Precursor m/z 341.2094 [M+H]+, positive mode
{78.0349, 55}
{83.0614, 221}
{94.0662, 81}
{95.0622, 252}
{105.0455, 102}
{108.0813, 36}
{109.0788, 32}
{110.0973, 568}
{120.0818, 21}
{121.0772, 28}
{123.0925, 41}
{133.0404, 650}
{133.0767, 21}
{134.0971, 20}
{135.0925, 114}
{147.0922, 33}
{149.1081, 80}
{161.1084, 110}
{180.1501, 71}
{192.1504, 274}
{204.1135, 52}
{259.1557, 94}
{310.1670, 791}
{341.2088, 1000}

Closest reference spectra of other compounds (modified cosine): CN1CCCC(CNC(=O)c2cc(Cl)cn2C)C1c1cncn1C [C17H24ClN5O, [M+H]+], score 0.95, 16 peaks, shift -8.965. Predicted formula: C18H24N6O. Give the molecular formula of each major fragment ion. 310.1670 C17H20N5O+, 192.1504 C11H18N3+, 161.1084 C10H13N2+, 135.0925 C8H11N2+, 133.0404 C7H5N2O+, 110.0973 C7H12N+, 95.0622 C5H7N2+, 83.0614 C4H7N2+. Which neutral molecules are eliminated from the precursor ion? CH5N (methylamine) to 310.1670. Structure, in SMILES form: CN1CCCC(CNC(=O)c2cc(C#N)cn2C)C1c1cncn1C. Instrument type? Bruker timsTOF Pro 2. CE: stepped 20/40/60 eV. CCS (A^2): 191.1.
